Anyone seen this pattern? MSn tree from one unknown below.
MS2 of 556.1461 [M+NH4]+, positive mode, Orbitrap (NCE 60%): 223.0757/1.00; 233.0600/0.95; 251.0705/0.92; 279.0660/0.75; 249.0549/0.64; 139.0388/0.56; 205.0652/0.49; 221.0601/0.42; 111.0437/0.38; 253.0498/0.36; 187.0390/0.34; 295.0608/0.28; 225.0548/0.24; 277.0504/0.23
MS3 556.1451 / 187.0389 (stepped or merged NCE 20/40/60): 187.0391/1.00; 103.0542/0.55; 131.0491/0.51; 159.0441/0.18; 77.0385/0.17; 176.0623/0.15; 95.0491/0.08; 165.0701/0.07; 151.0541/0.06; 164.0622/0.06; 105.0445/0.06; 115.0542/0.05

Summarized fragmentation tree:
C27H26NO12+, minus C16H19NO9 gives C11H7O3+
formula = C27H22O12
smiles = O=C(C=Cc1ccc(O)c2c1C(C(=O)O)C(c1ccc(O)c(O)c1)O2)OC(Cc1ccc(O)c(O)c1)C(=O)O
name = Lithospermic acid
main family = Lamiaceae
